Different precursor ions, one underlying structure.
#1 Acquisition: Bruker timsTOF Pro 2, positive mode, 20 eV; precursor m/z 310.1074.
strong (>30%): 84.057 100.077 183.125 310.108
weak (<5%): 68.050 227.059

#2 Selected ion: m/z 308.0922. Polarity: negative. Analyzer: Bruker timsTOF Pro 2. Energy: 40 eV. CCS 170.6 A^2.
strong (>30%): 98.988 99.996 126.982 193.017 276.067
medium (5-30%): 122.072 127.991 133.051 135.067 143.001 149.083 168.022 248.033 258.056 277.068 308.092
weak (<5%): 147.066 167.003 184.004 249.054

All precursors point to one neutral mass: 309.1001 from 310.1074 as [M+H]+, 309.0995 from 308.0922 as [M-H]-.
- Elemental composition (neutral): C13H16ClN5O2
- Main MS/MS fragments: from the [M-H]- precursor, 276.067 C12H11ClN5O-; 193.017 C9H6ClN2O-; 143.001 C5H4ClN2O-; 99.996 C4H3ClN-; 98.988 C4H2ClN-
- Structural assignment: COC1CC(c2nncn2C)N(C(=O)c2cc(Cl)c[nH]2)C1
